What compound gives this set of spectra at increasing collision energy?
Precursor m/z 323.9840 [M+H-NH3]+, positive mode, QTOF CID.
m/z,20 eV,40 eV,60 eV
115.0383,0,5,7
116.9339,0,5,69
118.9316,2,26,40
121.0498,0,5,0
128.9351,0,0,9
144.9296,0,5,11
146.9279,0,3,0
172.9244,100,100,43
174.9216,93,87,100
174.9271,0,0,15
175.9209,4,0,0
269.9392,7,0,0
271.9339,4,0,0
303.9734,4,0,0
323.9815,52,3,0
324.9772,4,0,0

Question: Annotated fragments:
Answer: 116.9339 C3H2Br+
Question: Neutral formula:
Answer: C11H12BrF3N2O2
Question: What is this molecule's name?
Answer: 1-(3-bromofuran-2-carbonyl)-6-(trifluoromethyl)piperidin-3-amine
Question: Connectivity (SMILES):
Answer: O=C(c1occc1Br)N1CC(N)CCC1C(F)(F)F
